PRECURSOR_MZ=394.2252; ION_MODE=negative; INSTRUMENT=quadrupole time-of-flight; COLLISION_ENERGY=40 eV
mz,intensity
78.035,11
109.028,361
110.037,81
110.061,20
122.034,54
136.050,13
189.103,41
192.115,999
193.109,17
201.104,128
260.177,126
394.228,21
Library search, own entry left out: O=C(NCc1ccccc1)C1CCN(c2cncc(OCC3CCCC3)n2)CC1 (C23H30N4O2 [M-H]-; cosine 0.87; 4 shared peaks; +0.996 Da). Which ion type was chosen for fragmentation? [M-H]-. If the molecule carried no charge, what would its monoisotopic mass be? 395.2321. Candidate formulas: C13H31FN9O2P (+0.6 ppm), C22H29N5O2 (+0.9 ppm), C21H34ClN3O2 (-3.7 ppm), C14H30FN7O5 (+8.2 ppm); 36 CHNOPSFCl formulas within 10 ppm. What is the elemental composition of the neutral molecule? C22H29N5O2. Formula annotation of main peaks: 260.177 C15H22N3O-, 201.104 C12H13N2O-, 192.115 C10H14N3O-, 189.103 C11H13N2O-, 122.034 C5H4N3O-, 110.037 C4H4N3O-. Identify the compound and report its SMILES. O=C(NCc1cccnc1)C1CCN(c2cncc(OCC3CCCC3)n2)CC1.
